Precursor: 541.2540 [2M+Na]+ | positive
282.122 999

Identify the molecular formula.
C14H17N3O2
Label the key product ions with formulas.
282.122 C14H17N3NaO2+
Which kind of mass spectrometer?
Bruker timsTOF Pro 2
Energy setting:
20 eV
CCS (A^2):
239.5
